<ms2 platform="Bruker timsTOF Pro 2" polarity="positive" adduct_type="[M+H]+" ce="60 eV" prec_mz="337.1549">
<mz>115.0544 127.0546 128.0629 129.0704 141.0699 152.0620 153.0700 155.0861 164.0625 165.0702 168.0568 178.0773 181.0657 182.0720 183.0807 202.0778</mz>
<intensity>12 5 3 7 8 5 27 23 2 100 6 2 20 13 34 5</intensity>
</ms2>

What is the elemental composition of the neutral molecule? C20H20N2O3
Identify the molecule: N-[(4-ethoxyphenyl)(phenyl)methyl]-4-methyl-1,3-oxazole-5-carboxamide
Predicted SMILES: CCOc1ccc(C(NC(=O)c2ocnc2C)c2ccccc2)cc1
